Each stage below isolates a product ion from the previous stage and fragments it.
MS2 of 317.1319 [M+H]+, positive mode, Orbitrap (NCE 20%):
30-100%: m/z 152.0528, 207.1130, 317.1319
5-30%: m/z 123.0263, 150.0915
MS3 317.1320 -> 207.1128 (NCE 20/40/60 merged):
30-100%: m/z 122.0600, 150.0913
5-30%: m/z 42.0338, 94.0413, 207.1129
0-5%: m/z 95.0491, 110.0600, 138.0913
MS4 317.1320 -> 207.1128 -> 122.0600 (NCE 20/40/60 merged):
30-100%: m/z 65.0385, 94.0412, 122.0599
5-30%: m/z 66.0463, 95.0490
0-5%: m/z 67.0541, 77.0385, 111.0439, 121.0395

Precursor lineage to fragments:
C17H21N2O2S+ -(C6H6S)-> C11H15N2O2+ -(C4H7NO)-> C7H8NO+
Top-ranked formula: C17H20N2O2S. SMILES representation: CCOc1ccc(NC(=O)CN2CCc3sccc3C2)cc1.
